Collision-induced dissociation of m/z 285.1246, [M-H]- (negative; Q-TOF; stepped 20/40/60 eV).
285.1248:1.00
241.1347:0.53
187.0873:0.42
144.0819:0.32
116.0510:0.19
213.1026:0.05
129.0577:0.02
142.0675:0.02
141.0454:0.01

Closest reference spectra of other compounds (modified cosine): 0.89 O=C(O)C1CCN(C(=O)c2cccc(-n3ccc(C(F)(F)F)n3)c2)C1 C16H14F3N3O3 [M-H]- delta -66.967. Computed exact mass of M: 286.1317. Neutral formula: C16H18N2O3. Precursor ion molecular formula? C16H17N2O3-. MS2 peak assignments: 241.1347 C15H17N2O-, 213.1026 C13H13N2O-, 187.0873 C11H11N2O-, 144.0819 C10H10N-, 116.0510 C8H6N-. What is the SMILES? CCn1cc(C(=O)N2CCC(C(=O)O)C2)c2ccccc21. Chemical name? 1-(1-ethyl-1H-indole-3-carbonyl)pyrrolidine-3-carboxylic acid.
